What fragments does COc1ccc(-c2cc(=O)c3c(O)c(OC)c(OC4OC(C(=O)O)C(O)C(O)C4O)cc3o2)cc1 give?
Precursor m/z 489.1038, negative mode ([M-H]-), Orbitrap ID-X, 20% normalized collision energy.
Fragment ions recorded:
313.070 : 100.0
298.047 : 2.4 "C16H10O6-"
175.025 : 22.5 "C6H7O6-"
157.014 : 2.2 "C6H5O5-"
129.019 : 2.5 "C5H5O4-"
117.019 : 2.4 "C4H5O4-"
113.024 : 76.8 "C5H5O3-"
103.004 : 5.5 "C3H3O4-"
99.009 : 6.4 "C4H3O3-"
95.014 : 7.8 "C5H3O2-"
85.029 : 15.4 "C4H5O2-"
75.009 : 3.4 "C2H3O3-"
71.014 : 4.9 "C3H3O2-"
59.014 : 9.0 "C2H3O2-"
